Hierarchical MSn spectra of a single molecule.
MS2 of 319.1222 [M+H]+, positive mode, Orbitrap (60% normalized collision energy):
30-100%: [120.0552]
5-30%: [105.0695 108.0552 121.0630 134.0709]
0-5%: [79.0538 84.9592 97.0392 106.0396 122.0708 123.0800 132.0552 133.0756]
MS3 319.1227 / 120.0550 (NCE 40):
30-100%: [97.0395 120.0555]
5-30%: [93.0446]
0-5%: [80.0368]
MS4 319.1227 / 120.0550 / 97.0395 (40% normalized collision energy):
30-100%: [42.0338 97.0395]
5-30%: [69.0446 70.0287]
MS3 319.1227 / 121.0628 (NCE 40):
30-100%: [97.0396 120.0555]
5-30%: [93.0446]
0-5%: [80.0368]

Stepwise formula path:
C15H19N4O2S+, minus C9H13NO2S gives C6H6N3+
C15H19N4O2S+, minus C9H12NO2S gives C6H7N3+
{"formula": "C15H18N4O2S", "smiles": "C1(Nc2ncccn2)CN(S(=O)(=O)c2cc(C)ccc2C)C1"}
